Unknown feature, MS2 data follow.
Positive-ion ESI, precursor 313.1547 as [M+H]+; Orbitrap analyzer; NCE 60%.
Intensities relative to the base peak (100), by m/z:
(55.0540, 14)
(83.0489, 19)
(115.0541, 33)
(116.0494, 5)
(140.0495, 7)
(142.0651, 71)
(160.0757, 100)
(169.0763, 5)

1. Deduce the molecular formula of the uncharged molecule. C18H20N2O3
2. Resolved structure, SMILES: Cc1cc(C(=O)N2CCOCC23CCOC3)nc2ccccc12
